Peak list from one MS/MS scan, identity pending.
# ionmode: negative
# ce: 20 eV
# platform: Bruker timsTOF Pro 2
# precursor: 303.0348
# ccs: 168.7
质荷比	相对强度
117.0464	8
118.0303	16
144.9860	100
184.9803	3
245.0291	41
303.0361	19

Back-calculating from [M-H]-, 303.0348 + 1.0073 yields a neutral mass of 304.0421 Da.
Candidate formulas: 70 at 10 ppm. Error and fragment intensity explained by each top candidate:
C10H7F3N4O4 +0.5 ppm, 100%
C16H8N4OS +0.6 ppm, 100%
C15H10ClFN2O2 +2.0 ppm, 100%
Peak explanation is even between C15H10ClFN2O2 and C10H7F3N4O4. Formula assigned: C15H10ClFN2O2 (+2.0 ppm, RDBE 11).
Product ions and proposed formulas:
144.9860 C6H3ClFO-, loss of C9H6N2O
118.0303 C7H4NO-, loss of C8H5ClFNO
Fragments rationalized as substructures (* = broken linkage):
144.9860 *Oc1ccc(F)cc1Cl
118.0303 *C(=O)Nc1ccc(*)cc1
What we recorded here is 2-(2-chloro-4-fluorophenoxy)-N-(4-cyanophenyl)acetamide, with formula C15H10ClFN2O2 and SMILES N#Cc1ccc(NC(=O)COc2ccc(F)cc2Cl)cc1.
